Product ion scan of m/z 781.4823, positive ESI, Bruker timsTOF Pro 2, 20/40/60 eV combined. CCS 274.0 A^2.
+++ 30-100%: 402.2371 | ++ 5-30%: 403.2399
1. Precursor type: [2M+Na]+
2. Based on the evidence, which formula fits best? C20H33N3O4
